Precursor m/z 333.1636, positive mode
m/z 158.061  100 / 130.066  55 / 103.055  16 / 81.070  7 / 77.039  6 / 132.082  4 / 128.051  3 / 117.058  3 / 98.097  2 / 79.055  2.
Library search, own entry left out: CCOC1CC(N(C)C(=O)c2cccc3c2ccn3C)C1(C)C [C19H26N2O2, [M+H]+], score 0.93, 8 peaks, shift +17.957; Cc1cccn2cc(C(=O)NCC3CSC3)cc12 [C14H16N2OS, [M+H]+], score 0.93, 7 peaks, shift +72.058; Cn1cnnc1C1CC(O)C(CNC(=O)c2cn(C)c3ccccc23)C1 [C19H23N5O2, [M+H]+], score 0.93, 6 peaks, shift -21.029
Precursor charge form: [M+H]+
Candidate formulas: C18H24N2O2S (+1.4 ppm), C13H19F3N6O (-2.8 ppm), C23H21FO (-4.0 ppm), C19H25O3P (+6.6 ppm), C10H23ClF2N6O2 (+7.3 ppm); 51 CHNOPSFCl formulas within 10 ppm
Give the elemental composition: C18H24N2O2S
Neutral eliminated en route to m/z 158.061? C8H17NOS
Identify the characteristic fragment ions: 130.066 = indolylmethyl (quinolinium); 77.039 = phenyl
Q: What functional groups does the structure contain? amide, benzene ring, indole
Give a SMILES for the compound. CCS(=O)C1CCCC(NC(=O)c2c(C)[nH]c3ccccc23)C1
Instrument: Bruker timsTOF Pro 2
Energy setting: 60 eV
Collision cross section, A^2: 177.8
